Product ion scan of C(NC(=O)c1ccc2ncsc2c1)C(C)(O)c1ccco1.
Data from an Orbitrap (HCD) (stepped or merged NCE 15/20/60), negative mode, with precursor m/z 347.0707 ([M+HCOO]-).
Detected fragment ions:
**high [30-100%]** 301.0642 [C15H13N2O3S-]
**mid [5-30%]** 233.0382 [C11H9N2O2S-]	134.0065 [C7H4NS-]	44.9977	98.0243 [C4H4NO2-]	70.0293 [C3H4NO-]
**low [0-5%]** 215.9996	67.0184 [C4H3O-]
